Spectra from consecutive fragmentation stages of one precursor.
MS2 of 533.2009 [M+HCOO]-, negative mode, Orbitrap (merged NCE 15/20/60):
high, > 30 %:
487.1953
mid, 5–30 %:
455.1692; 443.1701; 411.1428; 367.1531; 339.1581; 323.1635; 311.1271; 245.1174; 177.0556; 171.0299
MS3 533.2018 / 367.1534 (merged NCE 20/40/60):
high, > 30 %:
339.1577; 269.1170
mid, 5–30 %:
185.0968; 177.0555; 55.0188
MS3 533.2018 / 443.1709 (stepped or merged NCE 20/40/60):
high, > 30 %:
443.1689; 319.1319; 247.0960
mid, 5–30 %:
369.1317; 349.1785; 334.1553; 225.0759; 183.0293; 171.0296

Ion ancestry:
C27H33O11-, minus C5H10O6 gives C22H23O5-
C27H33O11-, minus C3H6O3 gives C24H27O8-
FORMULA	C26H32O9
SMILES	C=C1CC2C3(C)C(=C(O)C(=O)C2(C)C2(C(=O)OC)C(=O)C(C)OC(=O)C12C)C(C)(C)C(=O)CC3O
